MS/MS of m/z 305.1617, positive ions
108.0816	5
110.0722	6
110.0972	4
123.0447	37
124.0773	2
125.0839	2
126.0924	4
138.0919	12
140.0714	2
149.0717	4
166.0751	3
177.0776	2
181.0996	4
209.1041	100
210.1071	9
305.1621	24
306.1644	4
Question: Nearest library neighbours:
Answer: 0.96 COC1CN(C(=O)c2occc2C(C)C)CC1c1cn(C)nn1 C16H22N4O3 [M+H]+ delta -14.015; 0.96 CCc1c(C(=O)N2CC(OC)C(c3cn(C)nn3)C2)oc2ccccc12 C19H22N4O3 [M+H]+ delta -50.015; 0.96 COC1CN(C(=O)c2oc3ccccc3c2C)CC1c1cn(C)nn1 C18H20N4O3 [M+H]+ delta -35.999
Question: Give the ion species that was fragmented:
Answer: [M+H]+
Question: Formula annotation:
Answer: C15H20N4O3
Question: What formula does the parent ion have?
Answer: C15H21N4O3+
Question: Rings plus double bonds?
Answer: 8
Question: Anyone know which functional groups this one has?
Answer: amide; methoxy; pyrrolidine; furan
Question: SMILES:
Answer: COC1CN(C(=O)c2oc(C)cc2C)CC1c1cn(C)nn1
Question: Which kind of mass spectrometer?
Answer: Bruker timsTOF Pro 2
Question: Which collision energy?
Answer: 20 eV
Question: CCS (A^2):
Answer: 169.7
